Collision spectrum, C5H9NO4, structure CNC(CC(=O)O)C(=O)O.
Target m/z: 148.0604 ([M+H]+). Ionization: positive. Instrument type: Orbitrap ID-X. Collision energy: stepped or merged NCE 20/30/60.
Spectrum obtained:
#mass/charge|norm. int.
148.060|7
102.055|33
88.039|100
84.044|12
60.044|7
42.034|63
